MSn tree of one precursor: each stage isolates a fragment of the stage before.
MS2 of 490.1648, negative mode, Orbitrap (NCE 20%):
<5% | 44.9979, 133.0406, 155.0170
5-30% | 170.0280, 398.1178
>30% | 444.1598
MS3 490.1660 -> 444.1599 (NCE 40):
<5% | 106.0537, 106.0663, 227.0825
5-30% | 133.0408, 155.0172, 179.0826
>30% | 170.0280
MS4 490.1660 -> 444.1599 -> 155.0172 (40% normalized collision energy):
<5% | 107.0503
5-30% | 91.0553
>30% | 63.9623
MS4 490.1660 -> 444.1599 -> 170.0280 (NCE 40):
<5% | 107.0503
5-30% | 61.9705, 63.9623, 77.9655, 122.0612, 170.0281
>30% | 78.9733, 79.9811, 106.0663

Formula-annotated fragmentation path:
C23H28N3O7S- -(CH2O2)-> C22H26N3O5S- -(C15H19N3O3)-> C7H7O2S-
C23H28N3O7S- -(CH2O2)-> C22H26N3O5S- -(C15H18N2O3)-> C7H8NO2S-
Adduct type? [M+HCOO]-. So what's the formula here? C22H27N3O5S. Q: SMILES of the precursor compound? CCOC(=O)Nc1ccc(NC(=O)C2CCN(S(=O)(=O)c3ccc(C)cc3)CC2)cc1.
